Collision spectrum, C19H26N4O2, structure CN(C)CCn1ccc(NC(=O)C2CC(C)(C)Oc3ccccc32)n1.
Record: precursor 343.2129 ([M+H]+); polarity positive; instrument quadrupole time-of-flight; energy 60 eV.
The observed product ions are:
over 30%:
72.082 [C4H10N+]
5 to 30%:
70.066 [C4H8N+], 161.097 [C11H13O+]
up to 5%:
91.055 [C7H7+], 107.050 [C7H7O+], 110.072 [C5H8N3+], 146.073
